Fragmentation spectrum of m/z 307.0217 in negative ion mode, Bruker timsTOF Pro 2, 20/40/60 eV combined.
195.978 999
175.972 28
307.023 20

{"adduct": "[M-H]-", "formula": "C10H8ClF3N4O2", "smiles": "Cn1nc(Cn2cc(C(F)(F)F)cc(Cl)c2=O)[nH]c1=O"}
